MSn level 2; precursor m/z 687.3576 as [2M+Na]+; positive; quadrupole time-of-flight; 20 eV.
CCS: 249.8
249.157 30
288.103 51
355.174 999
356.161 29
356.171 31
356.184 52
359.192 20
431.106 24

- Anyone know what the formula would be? C17H24N4O3
- Annotate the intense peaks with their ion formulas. 355.174 C17H24N4NaO3+
- Identity: N-{1-[(5-methyl-1,2,4-oxadiazol-3-yl)methyl]piperidin-3-yl}-3-(propan-2-yl)furan-2-carboxamide
- SMILES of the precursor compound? Cc1nc(CN2CCCC(NC(=O)c3occc3C(C)C)C2)no1
